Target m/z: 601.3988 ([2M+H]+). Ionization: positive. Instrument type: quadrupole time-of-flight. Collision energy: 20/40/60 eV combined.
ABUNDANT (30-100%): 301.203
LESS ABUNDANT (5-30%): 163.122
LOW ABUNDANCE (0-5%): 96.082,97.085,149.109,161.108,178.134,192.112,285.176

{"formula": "C17H24N4O", "fragments": "301.203 C17H25N4O+, 178.134 C10H16N3+, 163.122 C10H15N2+", "groups": "amide; secondary amine; pyridine; pyrrolidine", "smiles": "CN(C)c1nccc2c1CN(C(=O)C13CCC1CNC3)CC2"}
